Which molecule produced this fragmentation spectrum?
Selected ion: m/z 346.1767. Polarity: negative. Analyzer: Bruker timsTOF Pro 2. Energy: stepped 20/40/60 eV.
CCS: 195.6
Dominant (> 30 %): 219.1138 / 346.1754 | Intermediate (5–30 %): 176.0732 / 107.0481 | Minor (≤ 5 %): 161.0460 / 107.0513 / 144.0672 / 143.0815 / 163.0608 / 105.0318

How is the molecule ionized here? [M-H]-
So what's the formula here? C18H25N3O4
Which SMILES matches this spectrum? Cc1ccc(O)c(C(=O)N2CCN(C(=O)CN3CCOCC3)CC2)c1
